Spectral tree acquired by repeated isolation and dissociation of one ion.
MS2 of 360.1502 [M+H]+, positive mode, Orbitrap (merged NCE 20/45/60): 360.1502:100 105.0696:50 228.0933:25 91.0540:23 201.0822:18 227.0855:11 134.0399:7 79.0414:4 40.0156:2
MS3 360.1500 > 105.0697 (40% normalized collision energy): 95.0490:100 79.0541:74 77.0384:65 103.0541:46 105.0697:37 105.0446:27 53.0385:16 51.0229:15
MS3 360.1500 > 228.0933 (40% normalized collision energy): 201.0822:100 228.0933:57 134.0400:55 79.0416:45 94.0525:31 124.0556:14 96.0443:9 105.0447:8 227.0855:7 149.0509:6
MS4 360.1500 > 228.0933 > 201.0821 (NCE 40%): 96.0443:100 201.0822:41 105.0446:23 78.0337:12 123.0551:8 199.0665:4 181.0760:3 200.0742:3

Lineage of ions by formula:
C22H19FN3O+ -(C14H10FN3O)-> C8H9+
C22H19FN3O+ -(C9H8O)-> C13H11FN3+ -(CHN)-> C12H10FN2+
Neutral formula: C22H18FN3O. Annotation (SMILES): O=C(CCc1ccccc1)Nc1c(-c2ccc(F)cc2)nc2ccccn12.
